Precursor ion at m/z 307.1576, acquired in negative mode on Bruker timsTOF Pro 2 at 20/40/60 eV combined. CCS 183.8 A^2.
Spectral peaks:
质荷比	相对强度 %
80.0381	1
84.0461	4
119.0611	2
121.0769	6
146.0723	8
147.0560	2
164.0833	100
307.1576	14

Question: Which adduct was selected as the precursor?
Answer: [M-H]-
Question: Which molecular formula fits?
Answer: C18H20N4O
Question: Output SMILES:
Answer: Cc1cc2cc(CNC(=O)C3CCn4cncc4C3)ccc2[nH]1
